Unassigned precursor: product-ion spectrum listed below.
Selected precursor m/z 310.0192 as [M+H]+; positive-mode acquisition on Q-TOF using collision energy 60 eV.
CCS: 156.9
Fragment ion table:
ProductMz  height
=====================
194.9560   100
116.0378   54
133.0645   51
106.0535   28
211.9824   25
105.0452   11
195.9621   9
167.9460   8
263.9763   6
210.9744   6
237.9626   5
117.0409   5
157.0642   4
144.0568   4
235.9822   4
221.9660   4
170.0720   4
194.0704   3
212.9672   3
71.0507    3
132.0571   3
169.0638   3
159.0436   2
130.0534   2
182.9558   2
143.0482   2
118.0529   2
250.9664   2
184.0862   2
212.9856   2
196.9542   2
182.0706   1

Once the [M+H]+ adduct is accounted for, M = 310.0192 - 1.0073 = 309.0119 Da.
The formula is C12H12BrN3O2 (+2.1 ppm, RDBE 8).
Consistent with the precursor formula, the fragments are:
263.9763 C10H7BrN3O+, loss of C2H6O
237.9626 C8H5BrN3O+, loss of C4H8O
235.9822 C9H7BrN3+, loss of C3H6O2
221.9660 C8H5BrN3+, loss of C4H8O2
211.9824 C7H7BrN3+, loss of C5H6O2
194.9560 C7H4BrN2+, loss of C5H9NO2
170.0720 C10H8N3+, loss of C2H5BrO2
144.0568 C8H6N3+, loss of C4H7BrO2
116.0378 C7H4N2+, loss of C5H9BrNO2
Bond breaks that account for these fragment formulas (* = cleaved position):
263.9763 *CC(*)C(=O)Nc1ncc2[nH]ccc2c1Br
237.9626 *C(=O)Nc1ncc2[nH]ccc2c1Br
211.9824 *Nc1ncc2[nH]ccc2c1Br
194.9560 *c1ncc2[nH]ccc2c1Br
The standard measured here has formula C12H12BrN3O2 and structure O=C(Nc1ncc2[nH]ccc2c1Br)C1CCCO1.
